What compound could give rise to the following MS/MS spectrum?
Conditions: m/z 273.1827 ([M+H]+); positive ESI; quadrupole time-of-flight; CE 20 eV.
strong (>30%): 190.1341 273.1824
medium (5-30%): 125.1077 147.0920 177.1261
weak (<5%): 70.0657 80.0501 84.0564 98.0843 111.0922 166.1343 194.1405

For [M+H]+ the neutral molecule weighs 273.1827 - 1.0073 = 272.1754.
10 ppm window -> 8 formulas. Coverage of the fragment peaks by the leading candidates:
C14H20N6 +1.8 ppm, 98%
C11H21FN6O -2.4 ppm, 26%
C13H25ClN4 -5.0 ppm, 18%
C13H24N2O4 +6.7 ppm, 16%
Fragment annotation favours C14H20N6, with a +1.8 ppm error and RDBE of 8.
Candidate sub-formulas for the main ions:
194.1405 C9H16N5+, loss of C5H5N
190.1341 C11H16N3+, loss of C3H5N3
177.1261 C10H15N3+, loss of C4H6N3
147.0920 C9H11N2+, loss of C5H10N4
80.0501 C5H6N+, loss of C9H15N5
The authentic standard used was 1-[(1-methyl-1H-1,2,3-triazol-5-yl)methyl]-4-[(pyridin-4-yl)methyl]piperazine, C14H20N6, SMILES Cn1nncc1CN1CCN(Cc2ccncc2)CC1.
